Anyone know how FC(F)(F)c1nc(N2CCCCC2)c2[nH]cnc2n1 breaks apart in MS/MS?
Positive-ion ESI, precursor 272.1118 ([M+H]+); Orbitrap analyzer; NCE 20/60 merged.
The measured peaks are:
peak_mz = [56.0494, 69.0697, 84.0806, 119.0351, 169.0322, 205.0886, 272.1118]
intensity = [3, 2, 26, 16, 6, 3, 100]
annotation = ["C3H6N+", "C5H9+", "C5H10N+", "C5H3N4+", "C6H3F2N4+", "", "C11H13F3N5+"]
